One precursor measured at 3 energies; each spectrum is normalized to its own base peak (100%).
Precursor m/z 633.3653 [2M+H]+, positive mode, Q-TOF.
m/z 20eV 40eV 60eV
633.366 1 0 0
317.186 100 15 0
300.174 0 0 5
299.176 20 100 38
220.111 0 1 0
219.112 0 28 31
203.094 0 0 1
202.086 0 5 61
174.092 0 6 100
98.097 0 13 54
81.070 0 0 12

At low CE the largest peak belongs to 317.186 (C18H25N2O3+); by high CE, 174.092 (C11H12NO+) is largest.
1. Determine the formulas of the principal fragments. 317.186 C18H25N2O3+; 299.176 C18H23N2O2+; 219.112 C12H15N2O2+; 202.086 C12H12NO2+; 174.092 C11H12NO+; 98.097 C6H12N+; 81.070 C6H9+
2. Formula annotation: C18H24N2O3
3. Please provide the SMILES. O=C(Cc1ccc(N2CCCC2=O)cc1)NC1CCC(O)CC1
